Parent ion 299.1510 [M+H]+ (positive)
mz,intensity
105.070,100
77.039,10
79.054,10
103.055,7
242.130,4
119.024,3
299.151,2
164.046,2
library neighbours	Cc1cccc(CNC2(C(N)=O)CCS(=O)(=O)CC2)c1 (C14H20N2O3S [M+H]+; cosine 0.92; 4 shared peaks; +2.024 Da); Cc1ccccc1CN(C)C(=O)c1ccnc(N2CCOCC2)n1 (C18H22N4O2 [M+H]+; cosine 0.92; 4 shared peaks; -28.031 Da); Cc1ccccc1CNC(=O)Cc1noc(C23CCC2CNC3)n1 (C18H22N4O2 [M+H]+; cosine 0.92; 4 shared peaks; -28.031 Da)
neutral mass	298.1430
formula	C16H18N4O2
rdbe	10
smiles	Cc1ccc(CN(C)C(=O)Nc2cccc(C(N)=O)n2)cc1
instrument	Bruker timsTOF Pro 2
collision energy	stepped 20/40/60 eV
ccs	171.2
